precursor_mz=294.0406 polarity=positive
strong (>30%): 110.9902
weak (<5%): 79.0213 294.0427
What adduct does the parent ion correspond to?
[M+H]+
Formula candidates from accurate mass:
C11H10F3NO3S (-0.1 ppm), C9H7N7O3S (+0.7 ppm), C9H4F5N5O (-0.9 ppm), C14H9F2NO2S (+3.8 ppm), C7H14Cl2FN3O4 (-4.1 ppm); 27 CHNOPSFCl formulas within 5 ppm
Suggest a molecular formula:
C11H10F3NO3S
Determine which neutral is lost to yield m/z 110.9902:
C6H8F3NO2
Tentative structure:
O=C(c1cccs1)N1CCC(C(=O)O)(C(F)(F)F)C1
Which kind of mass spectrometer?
Orbitrap ID-X
CE:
NCE 30%
